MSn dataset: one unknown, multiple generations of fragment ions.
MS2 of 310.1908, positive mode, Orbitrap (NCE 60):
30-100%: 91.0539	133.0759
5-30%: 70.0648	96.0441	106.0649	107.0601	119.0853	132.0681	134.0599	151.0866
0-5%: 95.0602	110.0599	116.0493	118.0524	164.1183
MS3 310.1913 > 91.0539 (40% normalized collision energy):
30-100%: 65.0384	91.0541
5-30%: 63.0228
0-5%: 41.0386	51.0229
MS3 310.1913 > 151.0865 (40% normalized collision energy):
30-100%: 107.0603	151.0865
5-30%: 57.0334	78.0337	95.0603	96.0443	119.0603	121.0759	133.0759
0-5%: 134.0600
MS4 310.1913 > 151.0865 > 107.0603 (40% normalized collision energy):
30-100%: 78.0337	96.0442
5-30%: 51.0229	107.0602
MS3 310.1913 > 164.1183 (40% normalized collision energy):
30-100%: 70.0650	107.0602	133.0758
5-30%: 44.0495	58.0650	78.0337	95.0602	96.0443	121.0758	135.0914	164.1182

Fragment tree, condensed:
C19H24N3O+ -(C12H17N3O)-> C7H7+
C19H24N3O+ -(C11H13N)-> C8H11N2O+ -(C2H4O)-> C6H7N2+
C19H24N3O+ -(C10H10O)-> C9H14N3+
Q: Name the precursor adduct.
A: [M+H]+
Q: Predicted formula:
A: C19H23N3O
Q: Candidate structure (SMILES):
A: CCC(C(=O)N(C)C1CN(c2ccccn2)C1)c1ccccc1
